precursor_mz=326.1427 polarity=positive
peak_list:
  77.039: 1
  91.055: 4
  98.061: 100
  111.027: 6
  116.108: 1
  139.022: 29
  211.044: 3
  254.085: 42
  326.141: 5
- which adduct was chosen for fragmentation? [M+H]+
- Candidate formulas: C16H23NO4S (+2.0 ppm), C17H24FNS2 (+6.2 ppm), C9H15F4N9 (-9.9 ppm); 39 CHNOPSFCl formulas within 10 ppm
- Which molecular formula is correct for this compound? C16H23NO4S
- Precursor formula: C16H24NO4S+
- Can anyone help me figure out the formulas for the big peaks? 254.085 C12H16NO3S+; 139.022 C7H7OS+; 111.027 C6H7S+; 98.061 C5H8NO+; 91.055 C7H7+
- IHD? 6
- Which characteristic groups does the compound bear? amide, sulfone, benzene ring, morpholine
- Compound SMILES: Cc1ccc(S(=O)(=O)CCC(=O)N2CCOCC2(C)C)cc1
- Which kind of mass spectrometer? Bruker timsTOF Pro 2
- Collision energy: stepped 20/40/60 eV
- CCS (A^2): 177.6
